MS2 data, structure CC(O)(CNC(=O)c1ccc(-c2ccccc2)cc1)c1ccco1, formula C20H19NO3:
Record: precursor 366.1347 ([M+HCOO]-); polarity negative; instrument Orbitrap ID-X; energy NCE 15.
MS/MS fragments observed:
n	m/z	rel_int [%]	Annotation
1	44.9976	61
2	252.1025	10	C16H14NO2-
3	320.1291	100	C20H18NO3-
